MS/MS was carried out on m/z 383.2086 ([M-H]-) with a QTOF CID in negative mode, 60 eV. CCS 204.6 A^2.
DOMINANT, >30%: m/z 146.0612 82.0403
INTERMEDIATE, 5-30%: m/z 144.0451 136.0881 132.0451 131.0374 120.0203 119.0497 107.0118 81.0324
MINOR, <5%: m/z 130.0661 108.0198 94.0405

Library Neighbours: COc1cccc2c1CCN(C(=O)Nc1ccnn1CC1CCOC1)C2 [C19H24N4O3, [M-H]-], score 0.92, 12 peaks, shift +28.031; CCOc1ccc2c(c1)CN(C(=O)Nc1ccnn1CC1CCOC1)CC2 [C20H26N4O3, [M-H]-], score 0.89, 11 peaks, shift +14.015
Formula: C21H28N4O3
Fragments: 146.0612 C9H8NO-, 144.0451 C9H6NO-, 136.0881 C7H10N3-, 132.0451 C8H6NO-, 131.0374 C6H3N4-, 120.0203 C5H2N3O-, 119.0497 C8H7O-, 82.0403 C3H4N3-
Smiles: CCCOc1ccc2c(c1)CCN(C(=O)Nc1ccnn1CC1CCOC1)C2
